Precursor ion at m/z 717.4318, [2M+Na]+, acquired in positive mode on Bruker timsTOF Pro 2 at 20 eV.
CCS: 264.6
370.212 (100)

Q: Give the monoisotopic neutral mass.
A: 347.2209
Q: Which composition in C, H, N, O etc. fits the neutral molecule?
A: C19H29N3O3
